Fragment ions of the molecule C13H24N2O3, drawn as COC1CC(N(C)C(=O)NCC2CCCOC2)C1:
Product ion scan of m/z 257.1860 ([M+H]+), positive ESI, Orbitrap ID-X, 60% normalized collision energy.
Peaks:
(97.0645, 5) (C6H9O+)
(85.0645, 96) (C5H9O+)
(84.0805, 20) (C5H10N+)
(81.0696, 5) (C6H9+)
(68.0492, 5) (C4H6N+)
(55.0540, 100) (C4H7+)
(53.0384, 12) (C4H5+)
(45.0334, 19) (C2H5O+)
(42.0337, 17) (C2H4N+)
